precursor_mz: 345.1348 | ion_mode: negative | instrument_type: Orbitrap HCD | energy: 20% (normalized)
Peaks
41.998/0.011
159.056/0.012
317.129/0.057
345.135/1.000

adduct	[M-H]-
neutral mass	346.1430
candidate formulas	C20H18N4O2 (-2.6 ppm), C13H23FN6S2 (+3.2 ppm), C12H25ClF2N4OS (+4.4 ppm); 36 CHNOPSFCl formulas within 5 ppm
formula	C20H18N4O2
rdbe	14
smiles	CC(=O)Nc1ccc(C=NNC(=O)c2cc3ccccc3nc2C)cc1
